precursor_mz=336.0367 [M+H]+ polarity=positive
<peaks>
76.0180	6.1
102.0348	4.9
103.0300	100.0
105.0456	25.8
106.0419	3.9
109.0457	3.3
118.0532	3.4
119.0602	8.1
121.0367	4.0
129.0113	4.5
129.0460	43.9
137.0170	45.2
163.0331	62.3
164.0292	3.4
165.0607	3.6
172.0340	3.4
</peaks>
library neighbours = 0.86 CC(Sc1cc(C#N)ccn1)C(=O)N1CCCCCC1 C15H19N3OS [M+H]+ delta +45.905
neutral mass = 335.0295
formula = C15H11ClFN3OS
precursor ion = C15H12ClFN3OS+
diagnostic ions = 109.0457 = fluorobenzyl
smiles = CC(Sc1cc(C#N)ccn1)C(=O)Nc1cc(Cl)ccc1F
instrument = Bruker timsTOF Pro 2
collision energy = 60 eV
ccs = 179.5
